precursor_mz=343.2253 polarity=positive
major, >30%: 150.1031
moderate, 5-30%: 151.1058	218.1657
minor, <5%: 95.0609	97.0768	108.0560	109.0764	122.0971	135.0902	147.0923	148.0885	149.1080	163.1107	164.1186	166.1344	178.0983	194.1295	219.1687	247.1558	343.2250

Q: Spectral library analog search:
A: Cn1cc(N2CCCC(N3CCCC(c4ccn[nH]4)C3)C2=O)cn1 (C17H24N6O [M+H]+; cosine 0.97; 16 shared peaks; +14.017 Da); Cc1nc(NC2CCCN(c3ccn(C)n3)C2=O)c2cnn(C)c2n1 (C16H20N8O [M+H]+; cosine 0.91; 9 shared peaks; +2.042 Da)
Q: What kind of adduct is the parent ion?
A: [M+H]+
Q: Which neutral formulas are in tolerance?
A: C17H30F4O2 (-0.5 ppm), C18H26N6O (+3.5 ppm), C14H32ClFN4O2 (-5.1 ppm), C17H33F3OS (-7.0 ppm), C15H32F2N2O2S (+8.1 ppm); 25 CHNOPSFCl formulas within 10 ppm
Q: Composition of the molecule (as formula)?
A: C18H26N6O
Q: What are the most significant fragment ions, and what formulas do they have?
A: 218.1657 C13H20N3+; 150.1031 C8H12N3+; 149.1080 C9H13N2+
Q: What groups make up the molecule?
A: lactam; tertiary amine; piperidine; pyrazole
Q: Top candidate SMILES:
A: Cc1cc(C2CCCN(C3CCCN(c4cnn(C)c4)C3=O)C2)n[nH]1
Q: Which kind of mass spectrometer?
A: Bruker timsTOF Pro 2
Q: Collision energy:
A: 40 eV
Q: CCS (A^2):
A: 187.9
